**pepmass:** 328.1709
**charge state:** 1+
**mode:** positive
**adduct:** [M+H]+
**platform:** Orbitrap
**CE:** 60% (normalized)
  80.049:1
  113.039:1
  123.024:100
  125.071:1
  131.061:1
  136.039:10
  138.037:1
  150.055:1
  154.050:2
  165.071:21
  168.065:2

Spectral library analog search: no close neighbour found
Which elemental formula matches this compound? C20H22FNO2
Molecular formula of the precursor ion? C20H23FNO2+
Sum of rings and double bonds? 10
Any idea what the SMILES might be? C(CC(=O)c1ccc(F)cc1)CN1CCOC(c2ccccc2)C1
